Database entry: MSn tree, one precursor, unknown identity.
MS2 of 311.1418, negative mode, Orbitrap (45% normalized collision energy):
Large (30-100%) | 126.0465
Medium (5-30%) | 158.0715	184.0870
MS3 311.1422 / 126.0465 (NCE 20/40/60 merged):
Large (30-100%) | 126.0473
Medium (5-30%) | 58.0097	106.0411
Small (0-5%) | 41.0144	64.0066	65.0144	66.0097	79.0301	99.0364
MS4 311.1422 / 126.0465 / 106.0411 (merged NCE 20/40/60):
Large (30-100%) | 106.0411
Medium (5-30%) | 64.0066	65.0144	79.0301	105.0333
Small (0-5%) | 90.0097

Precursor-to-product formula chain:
C16H16FN6-, minus C11H11N3 gives C5H5FN3-, minus FH gives C5H4N3-
PRECURSOR_TYPE: [M-H]-
Molecular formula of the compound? C16H17FN6
Structural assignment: Cc1ncnc(N2CCN(c3nc4ccccc4[nH]3)CC2)c1F
